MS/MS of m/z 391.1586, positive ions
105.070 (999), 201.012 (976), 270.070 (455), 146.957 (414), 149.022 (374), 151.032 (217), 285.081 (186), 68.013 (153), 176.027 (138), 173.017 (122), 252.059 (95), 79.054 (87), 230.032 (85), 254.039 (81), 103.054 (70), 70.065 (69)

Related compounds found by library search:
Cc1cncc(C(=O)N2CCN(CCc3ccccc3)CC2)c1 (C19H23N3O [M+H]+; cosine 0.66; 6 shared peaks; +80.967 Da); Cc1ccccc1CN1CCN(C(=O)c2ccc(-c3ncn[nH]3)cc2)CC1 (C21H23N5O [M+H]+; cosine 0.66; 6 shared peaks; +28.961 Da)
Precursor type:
[M+H]+
Candidate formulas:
C22H22N4OS (-0.3 ppm), C16H21F3N4O4 (-0.4 ppm), C16H27ClF4N2S (-1.6 ppm), C19H28F2O2S2 (+3.7 ppm), C23H23N2O2P (+4.1 ppm); 63 CHNOPSFCl formulas within 5 ppm
Q: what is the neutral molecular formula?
C22H22N4OS
Top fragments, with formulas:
285.081 C14H13N4OS+, 270.070 C14H12N3OS+, 201.012 C10H5N2OS+, 105.070 C8H9+, 79.054 C6H7+
Which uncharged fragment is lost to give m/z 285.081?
C8H10
Predicted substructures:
benzene ring; pyrazole; thiazole
What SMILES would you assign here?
CCCc1[nH]n(-c2nc3ccccc3s2)c(=O)c1C=NCCc1ccccc1
Instrument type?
Orbitrap ID-X
Collision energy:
NCE 60%
